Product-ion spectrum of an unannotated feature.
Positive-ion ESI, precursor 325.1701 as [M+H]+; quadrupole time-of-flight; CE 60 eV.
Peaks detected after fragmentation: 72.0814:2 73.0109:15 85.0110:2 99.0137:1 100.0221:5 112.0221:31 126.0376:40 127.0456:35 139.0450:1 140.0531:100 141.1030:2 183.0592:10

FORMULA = C15H24N4O2S
SMILES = CCN1CCCN(C(=O)NCC(C)c2ncc(C)s2)CC1=O
NAME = 4-ethyl-N-[2-(5-methyl-1,3-thiazol-2-yl)propyl]-3-oxo-1,4-diazepane-1-carboxamide
